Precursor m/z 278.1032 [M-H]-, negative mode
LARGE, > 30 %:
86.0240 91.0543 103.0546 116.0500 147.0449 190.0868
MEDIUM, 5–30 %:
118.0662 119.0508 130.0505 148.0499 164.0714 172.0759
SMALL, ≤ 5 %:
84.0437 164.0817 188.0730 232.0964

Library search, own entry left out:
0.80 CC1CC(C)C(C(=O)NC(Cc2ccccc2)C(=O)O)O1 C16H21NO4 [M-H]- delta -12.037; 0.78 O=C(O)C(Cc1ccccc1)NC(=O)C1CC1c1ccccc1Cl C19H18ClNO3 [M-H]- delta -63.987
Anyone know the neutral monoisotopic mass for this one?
279.1107
Best-fit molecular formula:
C14H17NO5
Can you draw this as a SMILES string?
O=C(O)C(Cc1ccccc1)NC(=O)C1COCCO1
Which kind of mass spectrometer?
Bruker timsTOF Pro 2
CE:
40 eV
Collision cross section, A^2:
176.0
